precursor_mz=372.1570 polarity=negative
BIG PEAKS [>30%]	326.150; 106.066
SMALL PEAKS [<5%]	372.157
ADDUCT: [M+HCOO]-
NEUTRAL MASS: 327.1583
FORMULA: C18H21N3O3
SMILES: Cc1cccc(NC(=O)NC2CCN(C(=O)c3ccco3)CC2)c1
INSTRUMENT: Bruker timsTOF Pro 2
COLLISION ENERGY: 20 eV
CCS: 197.7
